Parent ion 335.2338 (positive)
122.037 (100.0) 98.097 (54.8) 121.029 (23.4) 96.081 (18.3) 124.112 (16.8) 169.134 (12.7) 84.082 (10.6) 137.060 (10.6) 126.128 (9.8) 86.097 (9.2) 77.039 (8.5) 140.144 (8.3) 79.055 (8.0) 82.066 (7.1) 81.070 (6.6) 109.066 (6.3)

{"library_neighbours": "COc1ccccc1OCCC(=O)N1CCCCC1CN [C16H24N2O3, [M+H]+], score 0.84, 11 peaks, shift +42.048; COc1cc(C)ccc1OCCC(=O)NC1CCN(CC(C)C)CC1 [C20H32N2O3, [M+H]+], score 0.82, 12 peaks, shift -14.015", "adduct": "[M+H]+", "candidate_formulas": "C19H30N2O3 (+2.6 ppm), C17H27FN6 (-4.8 ppm), C19H30F4 (-5.5 ppm), C16H34N2O3S (-7.5 ppm), C14H28F2N6O (-8.2 ppm); 16 CHNOPSFCl formulas within 10 ppm", "formula": "C19H30N2O3", "smiles": "COc1ccccc1OCCC(=O)NCC1CCCN(C(C)C)C1", "instrument": "Bruker timsTOF Pro 2", "collision_energy": "60 eV", "ccs": "172.3"}
